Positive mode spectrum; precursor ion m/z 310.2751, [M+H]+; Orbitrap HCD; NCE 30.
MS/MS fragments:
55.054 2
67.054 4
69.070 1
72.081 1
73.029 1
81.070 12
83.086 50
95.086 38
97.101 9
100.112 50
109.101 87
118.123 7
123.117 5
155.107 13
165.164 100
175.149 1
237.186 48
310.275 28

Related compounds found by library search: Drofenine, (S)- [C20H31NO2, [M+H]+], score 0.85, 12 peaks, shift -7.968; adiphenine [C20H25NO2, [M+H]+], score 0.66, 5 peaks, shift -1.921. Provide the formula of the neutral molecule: C19H35NO2. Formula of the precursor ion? C19H36NO2+. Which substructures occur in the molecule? ester; tertiary amine. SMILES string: CCN(CC)CCOC(=O)C1(C2CCCCC2)CCCCC1. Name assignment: dicyclomine.
